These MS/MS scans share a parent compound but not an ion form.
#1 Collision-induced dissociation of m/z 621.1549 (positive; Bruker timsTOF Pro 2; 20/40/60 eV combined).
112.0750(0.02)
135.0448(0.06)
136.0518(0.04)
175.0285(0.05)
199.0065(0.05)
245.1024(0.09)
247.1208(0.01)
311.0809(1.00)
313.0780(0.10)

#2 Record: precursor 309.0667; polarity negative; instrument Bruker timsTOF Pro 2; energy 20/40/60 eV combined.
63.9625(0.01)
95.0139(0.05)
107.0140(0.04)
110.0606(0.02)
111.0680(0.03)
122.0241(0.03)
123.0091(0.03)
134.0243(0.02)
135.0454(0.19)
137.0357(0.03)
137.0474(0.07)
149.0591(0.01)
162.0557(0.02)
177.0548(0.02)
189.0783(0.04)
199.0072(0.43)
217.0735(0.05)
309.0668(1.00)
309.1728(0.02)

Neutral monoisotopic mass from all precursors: 310.0738 from 621.1549 as [2M+H]+; 310.0740 from 309.0667 as [M-H]-.
- State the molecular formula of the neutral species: C12H14N4O4S
- Peak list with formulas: from the [M-H]- precursor, 199.0072 C8H7O4S-, 135.0454 C8H7O2-, 111.0680 C4H7N4-, 107.0140 C6H3O2-
- Output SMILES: c1cc(S(=O)(=O)Nc2nc(CC)n[nH]2)cc2c1OCCO2
